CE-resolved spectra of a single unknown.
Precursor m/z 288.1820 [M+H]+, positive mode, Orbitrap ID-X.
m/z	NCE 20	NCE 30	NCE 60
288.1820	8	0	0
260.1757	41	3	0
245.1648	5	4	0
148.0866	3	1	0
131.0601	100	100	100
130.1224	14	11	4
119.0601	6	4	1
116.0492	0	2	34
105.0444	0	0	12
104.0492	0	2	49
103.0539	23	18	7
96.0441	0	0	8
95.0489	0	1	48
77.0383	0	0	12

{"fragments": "130.1224 C7H16NO+, 116.0492 C8H6N+, 104.0492 C7H6N+, 95.0489 C6H7O+, 77.0383 C6H5+", "formula": "C15H21N5O", "smiles": "CCCC(C)CC(=O)NCc1ccc(-c2nn[nH]n2)cc1"}
